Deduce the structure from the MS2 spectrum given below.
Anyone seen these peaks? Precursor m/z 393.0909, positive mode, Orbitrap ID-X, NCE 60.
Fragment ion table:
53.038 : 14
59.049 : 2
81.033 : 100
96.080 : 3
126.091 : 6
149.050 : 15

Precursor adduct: [M+H]+
What's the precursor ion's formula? C21H17N2O4S+
For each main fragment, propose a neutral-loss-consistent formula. 81.033 C5H5O+; 53.038 C4H5+
What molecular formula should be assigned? C21H16N2O4S
Proposed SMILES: COC(=O)c1ccc(C(=O)N(Cc2ccco2)c2nc3ccccc3s2)cc1
